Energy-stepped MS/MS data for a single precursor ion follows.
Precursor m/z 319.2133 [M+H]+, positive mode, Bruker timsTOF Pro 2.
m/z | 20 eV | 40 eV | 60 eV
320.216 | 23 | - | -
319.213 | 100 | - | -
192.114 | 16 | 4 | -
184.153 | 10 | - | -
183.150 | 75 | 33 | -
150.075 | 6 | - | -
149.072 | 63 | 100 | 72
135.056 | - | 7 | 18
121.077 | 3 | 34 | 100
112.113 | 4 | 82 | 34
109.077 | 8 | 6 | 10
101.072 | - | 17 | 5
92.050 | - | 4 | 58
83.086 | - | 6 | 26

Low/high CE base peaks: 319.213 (C17H27N4O2+) / 121.077 (C7H9N2+).
Assign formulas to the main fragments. 192.114 C10H14N3O+; 183.150 C10H19N2O+; 149.072 C8H9N2O+; 135.056 C7H7N2O+; 121.077 C7H9N2+; 112.113 C7H14N+; 109.077 C6H9N2+; 101.072 C4H9N2O+
Give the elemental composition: C17H26N4O2
Name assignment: N-cyclohexyl-2-[methyl({[(6-methylpyridin-2-yl)carbamoyl]methyl})amino]acetamide
Which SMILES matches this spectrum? Cc1cccc(NC(=O)CN(C)CC(=O)NC2CCCCC2)n1
